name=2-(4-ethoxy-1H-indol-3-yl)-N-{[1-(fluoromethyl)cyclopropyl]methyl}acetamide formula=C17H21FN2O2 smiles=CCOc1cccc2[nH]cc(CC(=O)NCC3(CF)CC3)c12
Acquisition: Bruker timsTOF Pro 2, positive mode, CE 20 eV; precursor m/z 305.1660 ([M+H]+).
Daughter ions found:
over 30% | 174.0919 [C11H12NO+] / 285.1601 [C17H21N2O2+]
5 to 30% | 84.0819 [C5H10N+] / 104.0879 [C5H11FN+] / 305.1664 [C17H22FN2O2+]
up to 5% | 146.0969 [C10H12N+] / 202.0868 [C12H12NO2+]
